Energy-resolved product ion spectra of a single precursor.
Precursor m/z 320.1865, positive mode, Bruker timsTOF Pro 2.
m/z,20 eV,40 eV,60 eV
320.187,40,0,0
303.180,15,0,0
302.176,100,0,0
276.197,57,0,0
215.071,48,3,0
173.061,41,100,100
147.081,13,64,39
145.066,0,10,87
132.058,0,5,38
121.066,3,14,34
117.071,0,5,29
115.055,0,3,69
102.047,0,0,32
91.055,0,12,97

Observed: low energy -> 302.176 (C18H24NO3+) base peak; high energy -> 173.061 (C11H9O2+) base peak.
ADDUCT	[M+H]+
FRAGMENTS	302.176 C18H24NO3+; 276.197 C17H26NO2+; 215.071 C13H11O3+; 173.061 C11H9O2+; 147.081 C10H11O+; 145.066 C10H9O+; 132.058 C9H8O+; 121.066 C8H9O+
FORMULA	C18H25NO4
SMILES	COc1ccc(C2C(C(=O)O)CCC(=O)N2CC(C)(C)C)cc1
